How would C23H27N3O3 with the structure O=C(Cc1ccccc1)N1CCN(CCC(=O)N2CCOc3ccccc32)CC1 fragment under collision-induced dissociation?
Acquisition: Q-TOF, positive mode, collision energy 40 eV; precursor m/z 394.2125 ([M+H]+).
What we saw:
mz <- c(70.066, 91.055, 99.092, 162.092, 188.107, 217.134)
relInt <- c(2, 11, 61, 12, 6, 100)
CCS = 200.6
